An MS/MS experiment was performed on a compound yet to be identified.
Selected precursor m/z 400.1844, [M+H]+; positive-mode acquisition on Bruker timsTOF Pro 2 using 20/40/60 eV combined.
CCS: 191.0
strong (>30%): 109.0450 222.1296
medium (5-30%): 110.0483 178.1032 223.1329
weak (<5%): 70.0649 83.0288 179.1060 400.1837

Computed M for [M+H]+: 400.1844 - 1.0073 = 399.1771
Formula: C22H23F2N3O2, +3.2 ppm, RDBE 12 (one of 93 candidates at 10 ppm).
Interpretation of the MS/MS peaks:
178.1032 C11H13FN+, loss of C11H11FN2O2
109.0450 C7H6F+, loss of C15H18FN3O2; fluorobenzyl
Output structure Fc1ccc(CN(Cc2nc(Cc3cccc(F)c3)no2)C2CCOCC2)cc1, formula C22H23F2N3O2.
